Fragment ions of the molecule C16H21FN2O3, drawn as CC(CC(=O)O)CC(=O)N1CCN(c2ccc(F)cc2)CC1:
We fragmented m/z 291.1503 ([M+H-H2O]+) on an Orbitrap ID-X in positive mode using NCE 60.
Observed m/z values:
msms = [(138.071, 100, "C8H9FN+"), (181.113, 64, "C10H14FN2+"), (55.054, 63, "C4H7+"), (164.087, 45, "C10H11FN+"), (165.082, 42, "C9H10FN2+"), (70.028, 40, "C3H4NO+"), (207.093, 38, "C11H12FN2O+"), (136.055, 36, "C8H7FN+")]
